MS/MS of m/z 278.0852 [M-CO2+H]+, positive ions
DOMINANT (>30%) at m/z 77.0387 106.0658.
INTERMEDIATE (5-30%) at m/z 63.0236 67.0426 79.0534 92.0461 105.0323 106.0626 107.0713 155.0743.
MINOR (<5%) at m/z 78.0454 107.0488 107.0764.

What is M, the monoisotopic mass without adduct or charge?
321.0671
Possible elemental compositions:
C8H21ClN3O4PS (-0.4 ppm), C15H15NO5S (+2.1 ppm), C15H16ClN3OS (-7.8 ppm); 70 CHNOPSFCl formulas within 10 ppm
Molecular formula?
C15H15NO5S
Exercise: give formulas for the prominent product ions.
106.0658 C7H8N+, 79.0534 C6H7+, 77.0387 C6H5+
Any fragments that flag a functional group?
105.0323 = benzoyl; 77.0387 = phenyl
What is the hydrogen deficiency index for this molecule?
9
Functional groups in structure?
carboxylic acid; methoxy; aniline nitrogen; sulfonamide; benzene ring
SMILES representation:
COc1ccc(S(=O)(=O)Nc2ccc(C(=O)O)c(C)c2)cc1
MS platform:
Bruker timsTOF Pro 2
Collision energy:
60 eV
Collision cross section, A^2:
160.1
